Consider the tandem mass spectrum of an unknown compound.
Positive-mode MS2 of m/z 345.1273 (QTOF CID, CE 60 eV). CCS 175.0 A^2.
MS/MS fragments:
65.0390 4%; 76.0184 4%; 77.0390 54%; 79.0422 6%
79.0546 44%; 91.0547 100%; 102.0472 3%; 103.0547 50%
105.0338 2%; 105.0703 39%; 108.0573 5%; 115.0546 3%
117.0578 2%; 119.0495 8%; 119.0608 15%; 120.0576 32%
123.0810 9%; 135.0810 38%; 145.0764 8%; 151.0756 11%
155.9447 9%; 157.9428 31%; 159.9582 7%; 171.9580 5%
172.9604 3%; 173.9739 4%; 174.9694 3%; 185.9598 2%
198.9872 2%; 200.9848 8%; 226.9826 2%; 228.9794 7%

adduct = [M+H]+
neutral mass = 344.1195
precursor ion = C18H21N2O3S+
fragments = 135.0810 C9H11O+, 120.0576 C8H8O+, 119.0608 C7H7N2+, 105.0703 C8H9+, 103.0547 C8H7+, 91.0547 C7H7+, 79.0546 C6H7+, 77.0390 C6H5+
diagnostic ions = 77.0390 = phenyl
formula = C18H20N2O3S
rdbe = 10
groups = methoxy, sulfonamide, benzene ring
smiles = COc1cc(C)c(S(=O)(=O)N2CCN=C2c2ccccc2)cc1C
